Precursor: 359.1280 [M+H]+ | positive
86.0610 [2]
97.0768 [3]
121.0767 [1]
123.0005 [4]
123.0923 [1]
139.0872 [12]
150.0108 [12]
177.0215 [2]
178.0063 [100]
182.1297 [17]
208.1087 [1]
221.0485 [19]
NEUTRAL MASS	358.1197
FORMULA	C18H19ClN4O2
PRECURSOR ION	C18H20ClN4O2+
GROUPS	amide; benzene ring; indole; morpholine; pyrazole; aryl chloride
SMILES	Cc1n[nH]c(C)c1C1COCCN1C(=O)c1[nH]c2ccccc2c1Cl
INSTRUMENT	Bruker timsTOF Pro 2
COLLISION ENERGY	40 eV
CCS	186.6
